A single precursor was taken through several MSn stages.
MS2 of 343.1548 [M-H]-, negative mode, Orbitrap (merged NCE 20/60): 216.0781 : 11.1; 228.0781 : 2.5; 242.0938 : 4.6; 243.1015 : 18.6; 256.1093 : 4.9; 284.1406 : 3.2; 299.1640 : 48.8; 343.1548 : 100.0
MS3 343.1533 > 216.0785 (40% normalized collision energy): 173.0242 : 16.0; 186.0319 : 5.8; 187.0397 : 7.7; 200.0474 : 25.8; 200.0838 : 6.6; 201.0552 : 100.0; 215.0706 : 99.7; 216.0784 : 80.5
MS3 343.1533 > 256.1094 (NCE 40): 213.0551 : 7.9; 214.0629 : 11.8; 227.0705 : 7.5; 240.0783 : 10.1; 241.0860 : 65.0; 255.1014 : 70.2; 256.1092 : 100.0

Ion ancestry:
C20H23O5- -(C7H11O2)-> C13H12O3-
C20H23O5- -(C4H7O2)-> C16H16O3-
- What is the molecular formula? C20H24O5
- Assigned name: Galdosol
- Resolved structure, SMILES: O1C(=O)C23CCCC(C)(C)C2C1C(=O)c1cc(C(C)C)c(O)c(O)c13
